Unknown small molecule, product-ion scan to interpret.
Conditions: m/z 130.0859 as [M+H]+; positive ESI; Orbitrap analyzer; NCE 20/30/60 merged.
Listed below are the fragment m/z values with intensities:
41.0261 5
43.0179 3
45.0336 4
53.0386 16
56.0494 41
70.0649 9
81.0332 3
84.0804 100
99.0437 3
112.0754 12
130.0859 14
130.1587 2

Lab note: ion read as [M+H]+, so M = 130.0859 - 1.0073 = 129.0786 Da.
At 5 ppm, C6H11NO2 stands as the lone formula (error -2.8 ppm, RDBE 2).
Going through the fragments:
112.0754 C6H10NO+, loss of water (H2O)
84.0804 C5H10N+, loss of formic acid (or H2O + CO) (CH2O2)
70.0649 C4H8N+, loss of C2H4O2
56.0494 C3H6N+, loss of C3H6O2 (methyl acetate or propionic acid)
53.0386 C4H5+, loss of C2H7NO2
45.0336 C2H5O+, loss of C4H7NO
41.0261 C2H3N+, loss of C4H9O2
Substructure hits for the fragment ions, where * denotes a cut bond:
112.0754 *C(=O)C1(NC)CCC1
84.0804 *C1(NC)CCC1
70.0649 *NC1(*)CCC1
53.0386 *C1(*)CCC1
The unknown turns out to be 1-(methylamino)cyclobutane-1-carboxylic acid; its formula is C6H11NO2 and its SMILES is CNC1(C(=O)O)CCC1.
